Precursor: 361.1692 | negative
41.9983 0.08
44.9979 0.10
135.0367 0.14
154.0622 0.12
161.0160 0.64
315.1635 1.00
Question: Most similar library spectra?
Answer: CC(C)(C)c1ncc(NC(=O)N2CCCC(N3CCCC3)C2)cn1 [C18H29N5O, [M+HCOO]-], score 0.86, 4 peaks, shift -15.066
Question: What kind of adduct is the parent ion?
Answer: [M+HCOO]-
Question: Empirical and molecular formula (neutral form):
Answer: C17H21FN4O
Question: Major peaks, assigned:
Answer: 315.1635 C17H20FN4O-; 161.0160 C8H2FN2O-; 135.0367 C7H4FN2-; 41.9983 CNO-
Question: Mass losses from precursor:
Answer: CH2O2 (formic acid from the adduct) to 315.1635
Question: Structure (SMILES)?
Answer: N#Cc1cc(NC(=O)N2CCC(CN3CCCC3)C2)ccc1F
Question: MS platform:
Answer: Orbitrap ID-X
Question: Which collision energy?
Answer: stepped or merged NCE 15/20/60
